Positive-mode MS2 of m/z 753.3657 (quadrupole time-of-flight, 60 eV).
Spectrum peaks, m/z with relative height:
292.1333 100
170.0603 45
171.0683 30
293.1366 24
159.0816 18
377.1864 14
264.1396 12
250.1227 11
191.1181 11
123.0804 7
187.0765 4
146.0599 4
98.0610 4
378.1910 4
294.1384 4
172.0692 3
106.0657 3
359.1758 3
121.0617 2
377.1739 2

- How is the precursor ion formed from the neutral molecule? [2M+H]+
- Monoisotopic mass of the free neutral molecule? 376.1787
- Neutral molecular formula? C23H24N2O3
- Which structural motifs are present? amide, lactam, benzene ring, furan
- Identify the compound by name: 2-(6,7-dimethyl-1-benzofuran-3-yl)-N-{3-[(2-oxopyrrolidin-1-yl)methyl]phenyl}acetamide
- SMILES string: Cc1ccc2c(CC(=O)Nc3cccc(CN4CCCC4=O)c3)coc2c1C
